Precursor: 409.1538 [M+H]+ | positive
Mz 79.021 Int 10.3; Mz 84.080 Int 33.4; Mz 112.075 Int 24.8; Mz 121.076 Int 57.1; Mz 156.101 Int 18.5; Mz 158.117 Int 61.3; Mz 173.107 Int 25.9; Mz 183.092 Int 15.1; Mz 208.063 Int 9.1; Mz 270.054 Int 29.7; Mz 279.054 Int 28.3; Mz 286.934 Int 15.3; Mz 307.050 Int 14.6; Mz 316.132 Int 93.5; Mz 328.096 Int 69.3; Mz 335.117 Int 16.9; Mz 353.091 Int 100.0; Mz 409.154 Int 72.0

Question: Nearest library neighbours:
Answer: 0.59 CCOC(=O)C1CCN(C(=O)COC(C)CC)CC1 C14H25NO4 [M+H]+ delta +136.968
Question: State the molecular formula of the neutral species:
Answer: C18H24N4O5S
Question: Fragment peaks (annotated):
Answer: 353.091 C14H17N4O5S+, 158.117 C8H16NO2+, 84.080 C5H10N+
Question: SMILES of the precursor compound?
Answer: CCCCn1c(=O)[nH]c2c(C(=O)N3CCC(C(=O)OCC)CC3)snc2c1=O
Question: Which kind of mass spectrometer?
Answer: Orbitrap ID-X
Question: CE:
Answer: NCE 30
